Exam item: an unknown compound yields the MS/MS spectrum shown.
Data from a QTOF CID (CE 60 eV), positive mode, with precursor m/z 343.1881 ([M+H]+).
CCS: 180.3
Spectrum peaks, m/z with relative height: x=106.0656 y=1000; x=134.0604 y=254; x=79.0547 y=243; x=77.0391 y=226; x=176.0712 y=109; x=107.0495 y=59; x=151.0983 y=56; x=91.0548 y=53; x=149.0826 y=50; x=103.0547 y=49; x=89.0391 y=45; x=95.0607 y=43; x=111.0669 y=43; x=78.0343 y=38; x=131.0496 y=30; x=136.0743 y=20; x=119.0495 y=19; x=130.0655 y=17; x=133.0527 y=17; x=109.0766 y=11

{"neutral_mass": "342.1804", "precursor_ion": "C17H23N6O2+", "fragments": "176.0712 C10H10NO2+, 134.0604 C8H8NO+, 106.0656 C7H8N+, 79.0547 C6H7+, 77.0391 C6H5+", "diagnostic_ions": "91.0548 = benzyl/tropylium, 77.0391 = phenyl", "formula": "C17H22N6O2", "rdbe": "10", "groups": "amide, aniline nitrogen, benzene ring, pyrrolidine", "smiles": "CC(=O)NCc1cccc(C(=O)N2CCCC2c2nc(N)n(C)n2)c1"}
